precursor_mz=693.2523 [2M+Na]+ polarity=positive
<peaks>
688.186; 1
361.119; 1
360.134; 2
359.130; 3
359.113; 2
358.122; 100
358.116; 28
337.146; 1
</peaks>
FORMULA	C16H21N3O3S
INSTRUMENT	Bruker timsTOF Pro 2
COLLISION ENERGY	20 eV
CCS	237.8
